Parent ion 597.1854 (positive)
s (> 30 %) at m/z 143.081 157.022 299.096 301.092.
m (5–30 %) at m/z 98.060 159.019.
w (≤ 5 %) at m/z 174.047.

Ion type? [2M+H]+
Deduce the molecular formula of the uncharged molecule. C14H16ClFN2O2
Which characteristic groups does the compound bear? amide, lactam, benzene ring, aryl fluoride, aryl chloride
Structure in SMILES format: CC(NC(=O)C1CCCC(=O)N1)c1cccc(Cl)c1F
MS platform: Bruker timsTOF Pro 2
Energy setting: 20/40/60 eV combined
CCS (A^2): 226.4
